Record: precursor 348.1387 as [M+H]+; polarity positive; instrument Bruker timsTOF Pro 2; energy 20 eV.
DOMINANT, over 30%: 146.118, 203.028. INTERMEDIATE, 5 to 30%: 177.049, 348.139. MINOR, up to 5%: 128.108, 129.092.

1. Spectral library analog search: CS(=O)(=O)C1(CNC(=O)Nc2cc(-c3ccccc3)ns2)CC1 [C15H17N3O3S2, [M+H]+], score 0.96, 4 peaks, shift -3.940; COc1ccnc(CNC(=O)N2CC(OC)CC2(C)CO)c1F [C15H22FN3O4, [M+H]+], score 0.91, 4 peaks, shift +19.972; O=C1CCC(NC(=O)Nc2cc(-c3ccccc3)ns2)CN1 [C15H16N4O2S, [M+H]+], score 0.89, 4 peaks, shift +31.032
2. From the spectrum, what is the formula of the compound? C17H21N3O3S
3. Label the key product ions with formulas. 203.028 C10H7N2OS+; 177.049 C9H9N2S+; 146.118 C7H16NO2+; 129.092 C7H13O2+
4. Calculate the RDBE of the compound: 9
5. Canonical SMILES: O=C(NCC1(CO)CCOCC1)Nc1nc(-c2ccccc2)cs1
